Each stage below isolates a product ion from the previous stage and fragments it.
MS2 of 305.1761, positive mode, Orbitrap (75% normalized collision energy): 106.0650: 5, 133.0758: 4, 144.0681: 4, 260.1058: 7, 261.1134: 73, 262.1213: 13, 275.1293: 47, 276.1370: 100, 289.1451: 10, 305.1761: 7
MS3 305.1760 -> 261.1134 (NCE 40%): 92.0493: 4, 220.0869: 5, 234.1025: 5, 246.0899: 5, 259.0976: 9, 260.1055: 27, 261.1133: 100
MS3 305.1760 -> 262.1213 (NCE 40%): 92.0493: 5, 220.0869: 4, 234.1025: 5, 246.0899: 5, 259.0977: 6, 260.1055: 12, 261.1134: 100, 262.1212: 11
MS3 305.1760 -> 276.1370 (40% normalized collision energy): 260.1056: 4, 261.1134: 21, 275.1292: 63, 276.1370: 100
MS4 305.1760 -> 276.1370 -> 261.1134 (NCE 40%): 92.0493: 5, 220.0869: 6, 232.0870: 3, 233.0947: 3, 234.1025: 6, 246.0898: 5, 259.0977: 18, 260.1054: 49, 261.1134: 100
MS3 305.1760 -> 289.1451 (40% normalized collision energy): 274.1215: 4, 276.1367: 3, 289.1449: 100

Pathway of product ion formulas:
C19H21N4+ -(C3H8)-> C16H13N4+
C19H21N4+ -(C3H7)-> C16H14N4+
C19H21N4+ -(C2H5)-> C17H16N4+ -(CH3)-> C16H13N4+
C19H21N4+ -(CH4)-> C18H17N4+
Precursor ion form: [M+H]+. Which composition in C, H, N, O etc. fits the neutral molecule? C19H20N4. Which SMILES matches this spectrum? CCCc1nc2c(C)cc(-c3nc4ccccc4n3C)cc2[nH]1.
